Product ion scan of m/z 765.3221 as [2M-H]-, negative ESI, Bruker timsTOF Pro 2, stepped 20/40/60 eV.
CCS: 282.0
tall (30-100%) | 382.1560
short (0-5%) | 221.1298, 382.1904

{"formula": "C21H22FN3O3", "rdbe": "12", "smiles": "Cc1cc(C(=O)NC2CCN(C(=O)c3c[nH]c4cc(F)ccc34)CC2)c(C)o1"}
